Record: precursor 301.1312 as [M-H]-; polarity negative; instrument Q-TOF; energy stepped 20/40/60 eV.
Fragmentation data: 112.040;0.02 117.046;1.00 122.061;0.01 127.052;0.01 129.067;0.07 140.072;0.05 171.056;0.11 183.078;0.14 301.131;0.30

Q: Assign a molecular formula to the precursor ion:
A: C15H17N4O3-
Q: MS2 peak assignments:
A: 183.078 C8H11N2O3-, 171.056 C10H7N2O-, 117.046 C7H5N2-
Q: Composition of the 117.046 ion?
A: C7H5N2-
Q: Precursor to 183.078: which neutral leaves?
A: C7H6N2
Q: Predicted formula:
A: C15H18N4O3
Q: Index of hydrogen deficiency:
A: 9
Q: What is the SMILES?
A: N#Cc1ccccc1NC(=O)CCN1CC(O)CC1C(N)=O
